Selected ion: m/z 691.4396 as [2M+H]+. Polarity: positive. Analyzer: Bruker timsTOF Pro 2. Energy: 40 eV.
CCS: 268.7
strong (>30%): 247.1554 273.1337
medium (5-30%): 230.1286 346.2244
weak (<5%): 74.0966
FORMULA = C18H27N5O2
GROUPS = amide, nitrile, urea, piperidine
SMILES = CC(NC(=O)NC(C)(C)C)C1CCCN(C(=O)c2c[nH]c(C#N)c2)C1
NAME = 3-tert-butyl-1-{1-[1-(5-cyano-1H-pyrrole-3-carbonyl)piperidin-3-yl]ethyl}urea
